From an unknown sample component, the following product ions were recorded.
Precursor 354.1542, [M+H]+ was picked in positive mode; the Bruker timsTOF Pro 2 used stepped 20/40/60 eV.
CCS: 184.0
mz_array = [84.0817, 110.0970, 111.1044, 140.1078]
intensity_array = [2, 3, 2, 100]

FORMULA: C16H18F3N5O
GROUPS: tertiary amine; benzene ring; piperidine; trifluoromethyl
SMILES: FC(F)(F)c1ccc(-n2nnnc2CN2CCCC3COCC32)cc1
